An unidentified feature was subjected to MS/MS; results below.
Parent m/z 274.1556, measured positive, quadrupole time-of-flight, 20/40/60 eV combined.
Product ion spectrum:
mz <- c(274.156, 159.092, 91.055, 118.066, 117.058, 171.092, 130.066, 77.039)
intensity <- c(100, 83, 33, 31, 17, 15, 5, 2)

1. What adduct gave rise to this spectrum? [M+H]+
2. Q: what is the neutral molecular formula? C15H19N3O2
3. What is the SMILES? Cc1ncc(CNCC2COCO2)n1-c1ccccc1
